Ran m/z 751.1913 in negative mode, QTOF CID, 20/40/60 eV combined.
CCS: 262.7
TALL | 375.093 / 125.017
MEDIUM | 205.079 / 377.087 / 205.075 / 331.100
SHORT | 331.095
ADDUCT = [2M-H]-
FORMULA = C19H18ClFN2O3
SMILES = c1ccc(CN(C)C2CCN(c3ccccc3F)C2=O)c(Cl)c1C(=O)O
